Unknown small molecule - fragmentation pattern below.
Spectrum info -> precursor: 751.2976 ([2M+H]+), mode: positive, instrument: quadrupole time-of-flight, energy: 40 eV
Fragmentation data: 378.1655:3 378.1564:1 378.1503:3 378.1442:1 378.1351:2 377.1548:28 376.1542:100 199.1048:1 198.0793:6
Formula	C18H22ClN5O2
Smiles	CC1Cc2c(C(=O)N3CCC(c4ncc(Cl)cn4)CC3)n[nH]c2C(C)O1
